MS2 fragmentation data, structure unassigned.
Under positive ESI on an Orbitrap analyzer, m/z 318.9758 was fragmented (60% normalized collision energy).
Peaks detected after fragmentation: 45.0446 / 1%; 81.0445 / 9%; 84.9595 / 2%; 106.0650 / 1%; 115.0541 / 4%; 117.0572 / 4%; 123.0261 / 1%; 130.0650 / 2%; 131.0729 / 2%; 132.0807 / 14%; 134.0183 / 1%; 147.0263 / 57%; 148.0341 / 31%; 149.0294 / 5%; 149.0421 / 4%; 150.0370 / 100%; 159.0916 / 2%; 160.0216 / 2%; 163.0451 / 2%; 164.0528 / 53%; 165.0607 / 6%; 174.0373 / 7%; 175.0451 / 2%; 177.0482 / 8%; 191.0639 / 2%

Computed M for [M+H]+: 318.9758 - 1.0073 = 317.9685
Allowing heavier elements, C10H11IN2S fits at -0.8 ppm (RDBE 6).
Observed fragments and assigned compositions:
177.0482 C9H9N2S+, loss of CH3I
174.0373 C10H8NS+, loss of H4IN
164.0528 C9H10NS+, loss of CH2IN
150.0370 C8H8NS+, loss of C2H4IN
148.0341 C9H8S+, loss of CH4IN2
147.0263 C9H7S+, loss of CH5IN2
81.0445 C4H5N2+, loss of C6H7IS
Bond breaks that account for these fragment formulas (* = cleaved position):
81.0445 *C1C=CNC=N1
So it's Cc1sc(C)c(C2C=CNC=N2)c1I, which fits C10H11IN2S.
